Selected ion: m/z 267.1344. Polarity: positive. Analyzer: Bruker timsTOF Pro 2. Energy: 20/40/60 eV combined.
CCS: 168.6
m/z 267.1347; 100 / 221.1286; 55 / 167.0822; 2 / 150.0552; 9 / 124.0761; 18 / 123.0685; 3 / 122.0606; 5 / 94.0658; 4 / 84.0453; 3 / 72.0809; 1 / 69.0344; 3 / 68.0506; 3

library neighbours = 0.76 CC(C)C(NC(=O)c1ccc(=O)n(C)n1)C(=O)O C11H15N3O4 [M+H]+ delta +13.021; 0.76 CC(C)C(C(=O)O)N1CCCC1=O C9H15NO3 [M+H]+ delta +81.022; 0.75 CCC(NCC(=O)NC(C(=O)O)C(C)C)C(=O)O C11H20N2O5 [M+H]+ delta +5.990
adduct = [M+H]+
formula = C13H18N2O4
neutral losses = CH2O2 (formic acid (or H2O + CO)) to 221.1286
rdbe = 6
smiles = Cc1nc(C2CC2)oc1C(=O)NC(C(=O)O)C(C)C
